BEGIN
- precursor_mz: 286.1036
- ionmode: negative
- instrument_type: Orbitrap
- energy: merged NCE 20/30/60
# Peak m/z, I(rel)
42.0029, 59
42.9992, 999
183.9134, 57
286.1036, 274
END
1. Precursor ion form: [M-H]-
2. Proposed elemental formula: C18H14BNO2
3. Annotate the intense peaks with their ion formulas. 42.9992 BO2-
4. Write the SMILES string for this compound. OB(O)c1ccc(-n2c3ccccc3c3ccccc32)cc1
